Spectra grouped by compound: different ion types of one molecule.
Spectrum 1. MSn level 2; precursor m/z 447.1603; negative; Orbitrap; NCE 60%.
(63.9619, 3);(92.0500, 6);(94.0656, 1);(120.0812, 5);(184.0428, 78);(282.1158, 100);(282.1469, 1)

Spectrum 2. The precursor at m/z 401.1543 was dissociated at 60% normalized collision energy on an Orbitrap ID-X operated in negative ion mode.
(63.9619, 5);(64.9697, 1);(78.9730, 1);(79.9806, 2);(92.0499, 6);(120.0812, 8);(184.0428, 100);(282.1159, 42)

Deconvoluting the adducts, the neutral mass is 402.1621 from 447.1603 as [M+HCOO]-, 402.1616 from 401.1543 as [M-H]-.
1. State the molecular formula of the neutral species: C21H26N2O4S
2. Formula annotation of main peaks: from the [M+HCOO]- precursor, 282.1158 C14H20NO3S-; 120.0812 C8H10N-; 92.0500 C6H6N-
3. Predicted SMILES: Cc1ccc(C)c(S(=O)(=O)NC2CCCC(OC(=O)Nc3ccccc3)C2)c1
